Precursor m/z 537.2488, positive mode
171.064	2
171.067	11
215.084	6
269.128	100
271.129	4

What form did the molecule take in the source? [2M+H]+. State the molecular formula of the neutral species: C16H16N2O2. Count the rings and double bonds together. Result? 10. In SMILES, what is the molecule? O=C(NCC1CC1)c1cccc(Oc2ccncc2)c1. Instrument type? Bruker timsTOF Pro 2. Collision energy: 60 eV. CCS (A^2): 270.8.
